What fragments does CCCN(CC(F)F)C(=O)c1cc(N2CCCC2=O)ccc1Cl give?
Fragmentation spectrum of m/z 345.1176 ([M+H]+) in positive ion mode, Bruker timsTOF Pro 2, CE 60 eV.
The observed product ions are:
strong (>30%): 194.0371 [C10H9ClNO+] 166.0062 138.0108 [C7H5ClN+] 131.0731 [C9H9N+] 130.0656 [C9H8N+]
medium (5-30%): 222.0322 [C11H9ClNO2+] 196.0488 166.0426 165.0226 139.0187 126.0114 125.0157 117.0578 [C8H7N+] 115.0548 [C6H8FO+] 99.0001 88.0201 [C3H3FNO+]
